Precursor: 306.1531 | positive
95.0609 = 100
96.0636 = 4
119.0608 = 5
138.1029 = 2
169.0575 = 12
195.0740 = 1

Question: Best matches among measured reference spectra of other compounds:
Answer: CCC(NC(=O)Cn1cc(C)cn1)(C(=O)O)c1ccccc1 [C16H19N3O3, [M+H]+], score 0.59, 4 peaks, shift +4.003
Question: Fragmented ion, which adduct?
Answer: [M+H]+
Question: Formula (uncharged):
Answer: C15H17F2N5
Question: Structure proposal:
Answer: N(Cc1cnn(C)c1)C(C)c1nc2ccccc2n1C(F)F
Question: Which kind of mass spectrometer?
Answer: Bruker timsTOF Pro 2
Question: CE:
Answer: 40 eV
Question: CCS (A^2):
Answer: 164.4
